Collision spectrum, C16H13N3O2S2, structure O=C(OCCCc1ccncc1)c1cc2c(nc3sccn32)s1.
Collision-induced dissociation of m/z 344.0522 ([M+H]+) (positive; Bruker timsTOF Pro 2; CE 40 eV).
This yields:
Ion m/z: 92.051 93.058 118.066 119.073 120.081 180.989 206.969 224.979
Rel. Int.: 6 4 8 3 100 14 12 17
ion: [C6H6N+] [C6H7N+] [C8H8N+] [C8H9N+] [C8H10N+] [C7H5N2S2+] [C8H3N2OS2+] [C8H5N2O2S2+]
CCS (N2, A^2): 178.0
